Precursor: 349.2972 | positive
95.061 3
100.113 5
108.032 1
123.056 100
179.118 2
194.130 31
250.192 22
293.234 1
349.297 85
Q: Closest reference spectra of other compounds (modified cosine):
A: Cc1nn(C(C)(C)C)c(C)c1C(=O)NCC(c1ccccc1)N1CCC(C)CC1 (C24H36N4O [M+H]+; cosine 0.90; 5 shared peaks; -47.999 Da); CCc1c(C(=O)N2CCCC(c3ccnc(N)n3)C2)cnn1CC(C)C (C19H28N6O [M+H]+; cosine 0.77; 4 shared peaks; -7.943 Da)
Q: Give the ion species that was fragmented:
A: [M+H]+
Q: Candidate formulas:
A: C18H41N2O2P (-1.8 ppm), C20H36N4O (+2.9 ppm), C13H33FN10 (+7.3 ppm); 7 CHNOPSFCl formulas within 10 ppm
Q: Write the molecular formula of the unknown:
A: C20H36N4O
Q: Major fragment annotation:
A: 250.192 C14H24N3O+; 194.130 C10H16N3O+; 123.056 C6H7N2O+; 100.113 C6H14N+; 95.061 C5H7N2+
Q: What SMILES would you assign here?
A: c1(CC)c(C(=O)NCC(C)(C)N2CCCC(C)C2)cnn1C(C)(C)C
Q: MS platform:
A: Bruker timsTOF Pro 2
Q: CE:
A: stepped 20/40/60 eV
Q: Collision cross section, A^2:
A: 191.0
